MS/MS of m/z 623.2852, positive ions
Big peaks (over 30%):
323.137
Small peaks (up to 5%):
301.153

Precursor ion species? [2M+Na]+
State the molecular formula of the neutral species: C17H20N2O3
Annotate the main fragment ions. 323.137 C17H20N2NaO3+
Instrument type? Bruker timsTOF Pro 2
Collision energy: 20 eV
Collision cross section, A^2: 255.6
